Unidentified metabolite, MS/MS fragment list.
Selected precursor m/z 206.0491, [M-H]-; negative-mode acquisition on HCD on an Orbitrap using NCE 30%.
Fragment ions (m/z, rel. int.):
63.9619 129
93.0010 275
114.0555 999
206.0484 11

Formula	C7H13NO4S
Smiles	CCS(=O)(=O)N1CCCC1C(=O)O
Name	N-(ethylsulfonyl)-DL-proline
